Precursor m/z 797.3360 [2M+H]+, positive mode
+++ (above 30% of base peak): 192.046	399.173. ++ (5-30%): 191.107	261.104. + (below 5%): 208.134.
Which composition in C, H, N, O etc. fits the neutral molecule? C22H23FN2O4
Compound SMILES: COc1ccc(OC)c(C2CCCN2C(=O)c2cc3c(cc2F)NC(=O)CC3)c1
Which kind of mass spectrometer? Bruker timsTOF Pro 2
Which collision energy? stepped 20/40/60 eV
CCS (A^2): 270.3
